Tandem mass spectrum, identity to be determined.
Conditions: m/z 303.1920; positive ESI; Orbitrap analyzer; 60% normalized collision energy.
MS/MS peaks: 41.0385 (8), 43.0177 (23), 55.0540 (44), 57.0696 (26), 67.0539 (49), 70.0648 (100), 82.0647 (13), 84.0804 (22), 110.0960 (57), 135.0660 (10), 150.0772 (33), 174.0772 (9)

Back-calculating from [M+H]+, 303.1920 - 1.0073 yields a neutral mass of 302.1847 Da.
Against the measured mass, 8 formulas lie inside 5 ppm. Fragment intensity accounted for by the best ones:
C15H30N2S2 -1.1 ppm, 81%
C14H26N2O5 +1.8 ppm, 87%
C15H22N6O -2.6 ppm, 100%
Discriminating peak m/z 150.0772: C15H22N6O explains as C6H8N5+; C14H26N2O5 has no candidate.
Of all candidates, C15H22N6O explains the product ions best (-2.6 ppm, RDBE 8).
Peak-by-peak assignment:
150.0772 C6H8N5+, loss of C9H15NO
110.0960 C7H12N+, loss of C8H11N5O
70.0648 C4H8N+, loss of C11H15N5O; pyrrolinium (proline/pyrrolidine immonium)
67.0539 C5H7+, loss of C10H16N6O
57.0696 C4H9+, loss of C11H14N6O; butyl cation
55.0540 C4H7+, loss of C11H16N6O
43.0177 C2H3O+, loss of C13H20N6
Our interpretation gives N-{5-methyl-[1,2,4]triazolo[1,5-a]pyrimidin-7-yl}-1-(oxan-4-yl)pyrrolidin-3-amine (C15H22N6O): Cc1cc(NC2CCN(C3CCOCC3)C2)n2ncnc2n1
